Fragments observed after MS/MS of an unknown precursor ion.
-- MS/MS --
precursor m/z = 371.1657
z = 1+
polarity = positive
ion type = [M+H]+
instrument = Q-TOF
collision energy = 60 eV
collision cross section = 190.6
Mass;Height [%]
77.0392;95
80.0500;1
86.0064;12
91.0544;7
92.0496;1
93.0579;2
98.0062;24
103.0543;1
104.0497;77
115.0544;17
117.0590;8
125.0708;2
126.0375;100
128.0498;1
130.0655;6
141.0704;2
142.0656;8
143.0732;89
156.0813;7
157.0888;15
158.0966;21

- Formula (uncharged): C18H22N6OS
- Functional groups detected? urea, benzene ring, thiazole
- Which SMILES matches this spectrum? CCC(NC(=O)NC(C)(C)c1cn(-c2ccccc2)nn1)c1nccs1
